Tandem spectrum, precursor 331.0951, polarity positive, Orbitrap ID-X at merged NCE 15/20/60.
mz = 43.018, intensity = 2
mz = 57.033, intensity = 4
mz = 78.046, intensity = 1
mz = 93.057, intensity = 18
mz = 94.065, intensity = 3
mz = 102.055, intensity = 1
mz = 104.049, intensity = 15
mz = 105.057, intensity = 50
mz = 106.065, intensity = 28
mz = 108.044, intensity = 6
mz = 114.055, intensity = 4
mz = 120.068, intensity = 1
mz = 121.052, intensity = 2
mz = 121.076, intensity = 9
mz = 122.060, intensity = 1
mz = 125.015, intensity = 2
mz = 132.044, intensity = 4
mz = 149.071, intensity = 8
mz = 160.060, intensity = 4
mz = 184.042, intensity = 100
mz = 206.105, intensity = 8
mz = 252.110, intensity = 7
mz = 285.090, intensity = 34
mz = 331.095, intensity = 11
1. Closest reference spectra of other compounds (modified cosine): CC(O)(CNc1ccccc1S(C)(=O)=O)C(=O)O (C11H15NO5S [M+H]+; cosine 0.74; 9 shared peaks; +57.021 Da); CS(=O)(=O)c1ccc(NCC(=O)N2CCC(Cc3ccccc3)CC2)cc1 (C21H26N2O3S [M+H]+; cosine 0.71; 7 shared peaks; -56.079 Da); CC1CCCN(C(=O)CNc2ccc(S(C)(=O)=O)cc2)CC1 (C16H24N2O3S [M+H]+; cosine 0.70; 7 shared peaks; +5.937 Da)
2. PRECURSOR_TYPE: [M+H]+
3. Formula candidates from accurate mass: C10H16F2N2O8 (+1.1 ppm), C14H19FN2O2S2 (+1.9 ppm), C13H18N2O6S (-2.2 ppm); 42 CHNOPSFCl formulas within 5 ppm
4. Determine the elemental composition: C13H18N2O6S
5. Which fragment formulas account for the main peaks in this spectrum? 285.090 C12H17N2O4S+; 184.042 C8H10NO2S+; 106.065 C7H8N+; 105.057 C7H7N+; 93.057 C6H7N+
6. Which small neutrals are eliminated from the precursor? CH2O2 (formic acid (or H2O + CO)) to 285.090
7. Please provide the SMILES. COC(C)(C(=O)O)C(=O)NCc1ccccc1NS(C)(=O)=O
